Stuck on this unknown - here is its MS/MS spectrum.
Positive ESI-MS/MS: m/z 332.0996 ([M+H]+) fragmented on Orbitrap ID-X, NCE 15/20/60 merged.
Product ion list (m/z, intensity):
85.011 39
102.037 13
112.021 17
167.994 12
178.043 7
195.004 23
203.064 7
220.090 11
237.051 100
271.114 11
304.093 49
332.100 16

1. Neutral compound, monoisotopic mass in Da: 331.0925
2. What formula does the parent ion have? C15H18N5S2+
3. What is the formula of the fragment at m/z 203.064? C11H11N2S+
4. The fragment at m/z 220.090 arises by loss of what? C4H4N2S
5. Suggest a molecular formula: C15H17N5S2
6. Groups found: aniline nitrogen; thiophene; pyrimidine
7. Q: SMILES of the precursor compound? n1cnc2sc3c(c2c1NCc1snnc1C)CCC(C)C3
